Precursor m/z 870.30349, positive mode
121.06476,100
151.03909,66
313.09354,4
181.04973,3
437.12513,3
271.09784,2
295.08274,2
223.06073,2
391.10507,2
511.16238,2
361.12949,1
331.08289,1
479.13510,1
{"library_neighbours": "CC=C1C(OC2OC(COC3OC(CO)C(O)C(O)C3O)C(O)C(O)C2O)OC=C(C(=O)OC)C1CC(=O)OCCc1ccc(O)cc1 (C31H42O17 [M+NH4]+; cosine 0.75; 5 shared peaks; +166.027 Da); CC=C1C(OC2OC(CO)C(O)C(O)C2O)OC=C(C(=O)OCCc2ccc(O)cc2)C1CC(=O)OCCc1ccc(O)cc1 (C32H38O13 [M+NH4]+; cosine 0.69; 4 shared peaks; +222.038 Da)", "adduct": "[M+NH4]+", "formula": "C39H48O21", "fragments": "313.09354 C14H17O8+, 181.04973 C9H9O4+, 151.03909 C8H7O3+, 121.06476 C8H9O+", "rdbe": "16", "smiles": "COc1cc(C(=O)OCC=C2C(OC3OC(CO)C(O)C(O)C3O)OC=C(C(=O)OC)C2CC(=O)OCCc2ccc(O)cc2)ccc1OC1OC(CO)C(O)C(O)C1O", "instrument": "Orbitrap ID-X", "collision_energy": "20% (normalized)"}
